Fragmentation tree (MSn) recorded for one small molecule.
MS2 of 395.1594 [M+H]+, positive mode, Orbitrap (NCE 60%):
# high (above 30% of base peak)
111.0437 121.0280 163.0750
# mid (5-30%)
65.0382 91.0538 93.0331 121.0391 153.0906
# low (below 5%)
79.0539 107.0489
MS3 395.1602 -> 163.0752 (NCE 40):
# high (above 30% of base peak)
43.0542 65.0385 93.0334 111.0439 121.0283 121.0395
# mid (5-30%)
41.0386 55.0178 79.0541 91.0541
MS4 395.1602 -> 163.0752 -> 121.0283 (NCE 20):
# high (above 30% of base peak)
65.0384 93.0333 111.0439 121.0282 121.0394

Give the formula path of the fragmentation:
C22H23N2O5+ -(C12H12N2O3)-> C10H11O2+ -(C3H6)-> C7H5O2+
- From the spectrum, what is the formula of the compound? C22H22N2O5
- Proposed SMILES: CCCOc1cccc(C(=O)Nc2cc(NC(=O)c3ccco3)ccc2OC)c1
